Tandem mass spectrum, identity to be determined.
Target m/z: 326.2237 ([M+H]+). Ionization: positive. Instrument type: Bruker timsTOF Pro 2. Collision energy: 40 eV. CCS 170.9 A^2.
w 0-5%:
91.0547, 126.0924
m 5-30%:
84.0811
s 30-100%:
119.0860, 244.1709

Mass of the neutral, [M+H]+ basis: 326.2237 - 1.0073 = 325.2164 Da
Neutral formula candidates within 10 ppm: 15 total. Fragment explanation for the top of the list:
C17H28FN3O2 -0.4 ppm, 62%
C18H32NO2P -2.0 ppm, 62%
C20H27N3O +3.1 ppm, 100%
C13H24FN9 +7.9 ppm, 100%
Fragments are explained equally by C20H27N3O and C13H24FN9; identified formula C20H27N3O (+3.1 ppm, RDBE 9).
Working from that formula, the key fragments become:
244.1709 C16H22NO+, loss of C4H6N2
119.0860 C9H11+, loss of C11H17N3O
84.0811 C5H10N+, loss of C15H18N2O
These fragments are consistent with 3-(2,4-dimethylphenyl)-1-{2-[(2-methyl-1H-imidazol-1-yl)methyl]pyrrolidin-1-yl}propan-1-one, C20H27N3O (C1CCC(Cn2ccnc2C)N1C(=O)CCc1ccc(C)cc1C).
